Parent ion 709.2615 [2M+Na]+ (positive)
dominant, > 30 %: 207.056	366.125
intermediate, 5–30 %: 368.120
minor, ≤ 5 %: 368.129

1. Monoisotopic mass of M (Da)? 343.1354
2. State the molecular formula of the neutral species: C18H21N3O2S
3. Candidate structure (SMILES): Cc1csc(C2CN(C(=O)NC3CCc4ccccc43)CCO2)n1
4. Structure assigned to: N-(2,3-dihydro-1H-inden-1-yl)-2-(4-methyl-1,3-thiazol-2-yl)morpholine-4-carboxamide
5. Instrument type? Bruker timsTOF Pro 2
6. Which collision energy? 60 eV
7. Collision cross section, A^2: 255.2
